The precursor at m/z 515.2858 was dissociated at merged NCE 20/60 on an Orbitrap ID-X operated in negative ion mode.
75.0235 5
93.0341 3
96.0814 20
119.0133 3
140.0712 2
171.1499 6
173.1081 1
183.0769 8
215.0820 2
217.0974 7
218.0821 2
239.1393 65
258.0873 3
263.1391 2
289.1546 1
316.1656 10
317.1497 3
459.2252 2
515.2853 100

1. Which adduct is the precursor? [M-H]-
2. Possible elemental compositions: C26H35F3N8 (-1.2 ppm), C23H50ClN2O4PS (+2.6 ppm), C27H40N4O6 (-3.3 ppm); 90 CHNOPSFCl formulas within 5 ppm
3. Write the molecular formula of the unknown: C27H40N4O6
4. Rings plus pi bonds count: 10
5. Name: DiBAC4(3)
6. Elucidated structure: C1(C=CC=C2C(=O)N(CCCC)C(=O)N(CCCC)C2=O)C(=O)N(CCCC)C(=O)N(CCCC)C1=O
